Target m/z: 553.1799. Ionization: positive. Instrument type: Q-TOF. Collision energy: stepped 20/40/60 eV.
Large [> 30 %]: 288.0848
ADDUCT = [2M+Na]+
FORMULA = C13H15NO5
PRECURSOR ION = C26H30N2NaO10+
